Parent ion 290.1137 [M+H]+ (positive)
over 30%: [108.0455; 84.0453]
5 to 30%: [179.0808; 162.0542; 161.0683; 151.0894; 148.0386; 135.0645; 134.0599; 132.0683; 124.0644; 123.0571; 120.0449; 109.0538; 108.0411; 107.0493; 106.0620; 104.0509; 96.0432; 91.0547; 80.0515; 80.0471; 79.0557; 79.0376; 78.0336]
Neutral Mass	289.1063
Candidate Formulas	C14H15N3O4 (+0.6 ppm), C12H17F2N3OS (+1.3 ppm), C10H19F3NO3P (+3.3 ppm); 32 CHNOPSFCl formulas within 10 ppm
Formula	C14H15N3O4
Groups	amide, lactam, benzene ring
Smiles	CC1Oc2ccc(NC(=O)C3CCC(=O)N3)cc2NC1=O
Instrument	Bruker timsTOF Pro 2
Collision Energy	60 eV
Ccs	177.2
